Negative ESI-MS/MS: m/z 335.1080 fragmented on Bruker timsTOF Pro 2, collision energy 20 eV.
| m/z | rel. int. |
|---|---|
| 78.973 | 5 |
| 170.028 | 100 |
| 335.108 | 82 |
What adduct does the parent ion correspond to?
[M-H]-
To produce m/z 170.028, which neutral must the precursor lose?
C9H11NO2
Deduce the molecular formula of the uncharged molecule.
C16H20N2O4S
Functional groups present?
amide, sulfonamide, benzene ring, furan
Compound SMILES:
c1(C)oc(C)c(C)c1C(=O)NCCc1ccc(S(N)(=O)=O)cc1
